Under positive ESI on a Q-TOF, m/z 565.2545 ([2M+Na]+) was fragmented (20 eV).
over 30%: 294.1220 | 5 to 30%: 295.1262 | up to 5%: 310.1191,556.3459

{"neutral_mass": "271.1321", "formula": "C15H17N3O2", "precursor_ion": "C30H34N6NaO4+", "fragments": "294.1220 C15H17N3NaO2+"}
